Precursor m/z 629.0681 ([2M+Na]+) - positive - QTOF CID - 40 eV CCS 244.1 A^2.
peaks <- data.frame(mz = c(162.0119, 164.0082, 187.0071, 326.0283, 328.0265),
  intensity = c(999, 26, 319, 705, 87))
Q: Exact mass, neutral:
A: 303.0388
Q: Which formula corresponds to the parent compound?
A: C15H13NO2S2
Q: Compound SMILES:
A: c1cc(C)cc(S(=O)Cc2ncc(-c3cccs3)o2)c1
